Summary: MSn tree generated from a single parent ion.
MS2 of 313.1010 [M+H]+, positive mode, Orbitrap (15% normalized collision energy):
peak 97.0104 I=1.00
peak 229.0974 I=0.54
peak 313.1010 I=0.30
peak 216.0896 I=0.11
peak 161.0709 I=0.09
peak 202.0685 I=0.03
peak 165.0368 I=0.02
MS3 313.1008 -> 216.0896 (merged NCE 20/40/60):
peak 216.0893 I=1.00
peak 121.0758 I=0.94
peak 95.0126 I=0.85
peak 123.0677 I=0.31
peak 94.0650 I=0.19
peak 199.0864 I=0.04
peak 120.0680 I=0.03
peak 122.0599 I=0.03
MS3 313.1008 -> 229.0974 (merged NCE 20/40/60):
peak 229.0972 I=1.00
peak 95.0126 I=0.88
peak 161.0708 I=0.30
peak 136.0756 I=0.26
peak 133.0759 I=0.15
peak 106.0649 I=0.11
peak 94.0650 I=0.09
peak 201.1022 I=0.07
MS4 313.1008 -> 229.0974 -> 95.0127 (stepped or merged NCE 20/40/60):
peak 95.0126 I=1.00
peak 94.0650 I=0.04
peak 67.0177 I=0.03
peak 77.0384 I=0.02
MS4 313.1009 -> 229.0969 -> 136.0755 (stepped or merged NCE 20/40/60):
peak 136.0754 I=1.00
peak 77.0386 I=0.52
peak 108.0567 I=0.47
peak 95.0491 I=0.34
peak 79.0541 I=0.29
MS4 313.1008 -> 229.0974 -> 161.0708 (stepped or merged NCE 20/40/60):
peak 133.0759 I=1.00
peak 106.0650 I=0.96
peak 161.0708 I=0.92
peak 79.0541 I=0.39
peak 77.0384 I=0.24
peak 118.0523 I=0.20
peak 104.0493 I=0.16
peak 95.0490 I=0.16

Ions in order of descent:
C17H17N2O2S+ -(C5H5S)-> C12H12N2O2+
C17H17N2O2S+ -(C4H4S)-> C13H13N2O2+ -(C8H10N2)-> C5H3O2+
C17H17N2O2S+ -(C4H4S)-> C13H13N2O2+ -(C5H3NO)-> C8H10NO+
C17H17N2O2S+ -(C4H4S)-> C13H13N2O2+ -(C4H4O)-> C9H9N2O+
Formula: C17H16N2O2S
Smiles: c1ccsc1CNc1ccc(NC(=O)c2ccco2)c(C)c1
